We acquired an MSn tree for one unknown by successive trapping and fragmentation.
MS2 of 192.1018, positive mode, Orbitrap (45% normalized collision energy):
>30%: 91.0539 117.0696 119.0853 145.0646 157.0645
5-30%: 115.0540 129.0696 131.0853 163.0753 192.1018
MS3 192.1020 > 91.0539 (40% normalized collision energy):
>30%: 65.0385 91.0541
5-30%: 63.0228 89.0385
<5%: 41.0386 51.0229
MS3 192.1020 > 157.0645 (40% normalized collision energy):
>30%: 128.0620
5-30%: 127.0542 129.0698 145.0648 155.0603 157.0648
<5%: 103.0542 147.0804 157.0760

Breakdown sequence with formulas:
C11H14NO2+ -(C4H7NO2)-> C7H7+
C11H14NO2+ -(H5NO)-> C11H9O+
Ion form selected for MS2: [M+H]+
Which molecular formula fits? C11H13NO2
SMILES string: O=C(O)c1ccc2c(c1)CCNCC2
